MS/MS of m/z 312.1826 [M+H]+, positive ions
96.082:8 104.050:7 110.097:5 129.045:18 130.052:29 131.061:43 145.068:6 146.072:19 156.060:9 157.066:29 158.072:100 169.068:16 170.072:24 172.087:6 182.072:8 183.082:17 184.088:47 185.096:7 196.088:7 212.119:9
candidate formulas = C14H30FNOS2 (+0.1 ppm), C17H21N5O (+2.3 ppm), C13H26FNO6 (+2.9 ppm), C17H29NS2 (+3.8 ppm); 21 CHNOPSFCl formulas within 10 ppm
formula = C17H21N5O
fragments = 184.088 C11H10N3+; 170.072 C10H8N3+; 158.072 C9H8N3+; 131.061 C8H7N2+; 130.052 C8H6N2+
smiles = C1(N2CCNCC2=O)CCCN(c2ccnc3ccncc23)C1
instrument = Bruker timsTOF Pro 2
collision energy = 60 eV
ccs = 174.3
